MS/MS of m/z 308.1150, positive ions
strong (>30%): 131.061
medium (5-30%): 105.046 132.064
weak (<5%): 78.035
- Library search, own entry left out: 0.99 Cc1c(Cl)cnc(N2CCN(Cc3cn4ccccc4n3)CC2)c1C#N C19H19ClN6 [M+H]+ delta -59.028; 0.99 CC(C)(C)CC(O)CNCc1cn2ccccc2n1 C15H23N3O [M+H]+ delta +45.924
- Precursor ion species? [M+H]+
- Identify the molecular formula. C16H13N5O2
- The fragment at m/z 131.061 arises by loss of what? C8H7N3O2
- Index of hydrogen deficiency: 13
- In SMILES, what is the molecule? N#Cc1cn(C2CC2)c(=O)n(Cc2cn3ccccc3n2)c1=O
- MS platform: Bruker timsTOF Pro 2
- Collision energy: 40 eV
- CCS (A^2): 175.5
